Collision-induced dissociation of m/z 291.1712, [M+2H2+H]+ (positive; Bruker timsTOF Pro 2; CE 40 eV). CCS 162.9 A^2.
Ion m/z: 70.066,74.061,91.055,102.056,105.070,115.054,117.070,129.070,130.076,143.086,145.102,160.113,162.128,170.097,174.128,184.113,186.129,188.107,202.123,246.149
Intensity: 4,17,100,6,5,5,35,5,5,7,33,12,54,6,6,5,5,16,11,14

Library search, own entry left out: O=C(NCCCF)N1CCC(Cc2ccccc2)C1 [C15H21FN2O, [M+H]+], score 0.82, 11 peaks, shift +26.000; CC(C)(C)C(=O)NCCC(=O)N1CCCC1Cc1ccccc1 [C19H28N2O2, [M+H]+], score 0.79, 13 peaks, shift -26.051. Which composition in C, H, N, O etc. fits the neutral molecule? C16H18N2O3. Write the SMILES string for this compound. COC(=O)c1cc(CNC2CC2c2ccccc2C)on1. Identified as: rac-methyl 5-({[(1R,2S)-2-(2-methylphenyl)cyclopropyl]amino}methyl)-1,2-oxazole-3-carboxylate.
